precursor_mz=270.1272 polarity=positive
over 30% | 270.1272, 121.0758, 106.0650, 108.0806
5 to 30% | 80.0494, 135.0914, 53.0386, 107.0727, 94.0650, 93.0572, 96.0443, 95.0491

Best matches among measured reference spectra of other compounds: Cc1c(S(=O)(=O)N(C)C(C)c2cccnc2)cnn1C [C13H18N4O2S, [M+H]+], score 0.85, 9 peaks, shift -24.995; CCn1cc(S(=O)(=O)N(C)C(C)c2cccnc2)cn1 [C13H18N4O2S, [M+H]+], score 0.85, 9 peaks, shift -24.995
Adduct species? [M+H]+
What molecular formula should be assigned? C12H19N3O2S
Deduced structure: CC(c1cccnc1)N(C)S(=O)(=O)N1CCCC1
What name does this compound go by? N-methyl-N-[1-(pyridin-3-yl)ethyl]pyrrolidine-1-sulfonamide
Instrument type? Orbitrap ID-X, MSn scans merged into one pseudo-MS2
Collision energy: merged NCE 20/30/40/45/60
